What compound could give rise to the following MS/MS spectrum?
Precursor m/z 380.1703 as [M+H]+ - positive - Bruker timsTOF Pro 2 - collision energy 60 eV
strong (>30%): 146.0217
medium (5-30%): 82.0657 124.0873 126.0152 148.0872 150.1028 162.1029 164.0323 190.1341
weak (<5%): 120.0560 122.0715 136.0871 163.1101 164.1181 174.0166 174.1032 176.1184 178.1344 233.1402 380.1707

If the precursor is [M+H]+, then M = 380.1703 - 1.0073 = 379.1630 Da.
Accurate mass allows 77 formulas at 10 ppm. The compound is C18H20F3N5O (+2.7 ppm, 10 rings plus double bonds).
Annotated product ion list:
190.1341 C11H16N3+, loss of C7H5F3N2O
148.0872 C8H10N3+, loss of C10H11F3N2O
146.0217 C6H3F3N+, loss of C12H18N4O
126.0152 C6H2F2N+, loss of C12H19FN4O
124.0873 C6H10N3+, loss of C12H11F3N2O
Which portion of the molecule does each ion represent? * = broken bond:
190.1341 *CCC(CC*)c1nnc2n1CCCC2
146.0217 *c1ccc(C(F)(F)F)cn1
124.0873 *c1nnc2n1CCCC2
ID: O=C(c1ccc(C(F)(F)F)cn1)N1CCC(c2nnc3n2CCCC3)CC1  FORMULA: C18H20F3N5O
